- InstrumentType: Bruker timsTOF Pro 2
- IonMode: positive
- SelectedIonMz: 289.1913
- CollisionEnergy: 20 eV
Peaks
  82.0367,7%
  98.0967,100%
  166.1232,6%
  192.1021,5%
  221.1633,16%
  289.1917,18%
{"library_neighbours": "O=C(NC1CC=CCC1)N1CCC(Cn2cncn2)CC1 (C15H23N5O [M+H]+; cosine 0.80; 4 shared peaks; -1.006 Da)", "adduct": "[M+H-CH3OH]+", "formula": "C18H28N2O3", "fragments": "221.1633 C13H21N2O+, 192.1021 C11H14NO2+, 166.1232 C10H16NO+, 98.0967 C6H12N+", "smiles": "COC1CCC(NC(=O)N2CCCCCC2c2ccco2)CC1"}
